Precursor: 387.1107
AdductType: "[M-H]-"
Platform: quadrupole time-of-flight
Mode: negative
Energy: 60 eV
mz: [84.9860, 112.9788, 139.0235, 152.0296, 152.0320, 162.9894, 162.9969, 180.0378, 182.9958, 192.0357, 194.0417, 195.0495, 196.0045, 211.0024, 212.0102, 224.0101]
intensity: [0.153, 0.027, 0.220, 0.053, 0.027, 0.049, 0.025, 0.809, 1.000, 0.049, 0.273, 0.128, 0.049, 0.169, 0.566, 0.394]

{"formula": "C19H18F2N4OS", "smiles": "O=C(CSc1n[nH]c(-c2cc(F)cc(F)c2)n1)NCCCc1ccccc1"}
